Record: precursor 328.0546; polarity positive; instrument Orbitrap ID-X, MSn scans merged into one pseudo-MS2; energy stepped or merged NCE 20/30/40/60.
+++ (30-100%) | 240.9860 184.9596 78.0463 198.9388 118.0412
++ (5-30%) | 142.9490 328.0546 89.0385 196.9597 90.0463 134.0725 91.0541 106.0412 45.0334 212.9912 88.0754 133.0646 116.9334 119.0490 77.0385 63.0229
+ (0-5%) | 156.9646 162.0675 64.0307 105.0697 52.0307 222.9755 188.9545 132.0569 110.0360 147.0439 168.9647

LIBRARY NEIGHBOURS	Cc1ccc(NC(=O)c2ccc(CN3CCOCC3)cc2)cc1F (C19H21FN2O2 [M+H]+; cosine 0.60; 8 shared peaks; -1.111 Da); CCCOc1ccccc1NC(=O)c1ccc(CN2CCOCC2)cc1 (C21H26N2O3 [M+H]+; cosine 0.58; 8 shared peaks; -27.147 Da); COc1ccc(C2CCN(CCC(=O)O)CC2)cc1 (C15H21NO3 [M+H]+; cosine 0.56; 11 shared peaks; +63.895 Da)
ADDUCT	[M+H]+
FORMULA	C14H18BrNO3
GROUPS	amide; benzene ring; morpholine; aryl bromide
SMILES	CCCOc1ccc(Br)cc1C(=O)N1CCOCC1
NAME	(5-bromo-2-propoxyphenyl)(morpholin-4-yl)methanone
